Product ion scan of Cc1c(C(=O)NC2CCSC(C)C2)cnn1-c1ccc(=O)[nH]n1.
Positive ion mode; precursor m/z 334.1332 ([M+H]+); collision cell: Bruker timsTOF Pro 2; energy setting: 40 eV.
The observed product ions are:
{"mz_values": [233.1429, 203.0571, 175.0822, 175.0595, 149.0481, 148.0518, 147.0664, 146.0478, 108.0574, 106.0395],
 "intensity_values": [3, 100, 2, 2, 2, 15, 3, 22, 2, 3],
 "annotation": ["", "C9H7N4O2+", "", "", "", "C7H6N3O+", "C7H7N4+", "", "", "C5H4N3+"]}
